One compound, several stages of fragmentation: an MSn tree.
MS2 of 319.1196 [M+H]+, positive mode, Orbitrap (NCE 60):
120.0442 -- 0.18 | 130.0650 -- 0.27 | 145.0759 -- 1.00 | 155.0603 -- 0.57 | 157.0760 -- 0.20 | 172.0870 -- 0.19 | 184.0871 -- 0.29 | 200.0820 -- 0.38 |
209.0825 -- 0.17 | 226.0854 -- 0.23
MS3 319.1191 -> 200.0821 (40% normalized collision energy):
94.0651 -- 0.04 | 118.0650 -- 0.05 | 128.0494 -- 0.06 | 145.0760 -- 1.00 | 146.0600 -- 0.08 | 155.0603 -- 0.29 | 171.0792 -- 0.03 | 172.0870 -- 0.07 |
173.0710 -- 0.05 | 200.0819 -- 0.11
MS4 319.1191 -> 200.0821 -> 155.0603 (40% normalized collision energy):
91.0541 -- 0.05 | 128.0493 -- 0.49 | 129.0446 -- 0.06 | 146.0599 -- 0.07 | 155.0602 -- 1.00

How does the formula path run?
C18H15N4O2+ -(C7H5NO)-> C11H10N3O+ -(CH3NO)-> C10H7N2+
formula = C18H14N4O2
smiles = Nc1cccc(-c2cc3c(Oc4cccc(O)c4)ncnc3[nH]2)c1
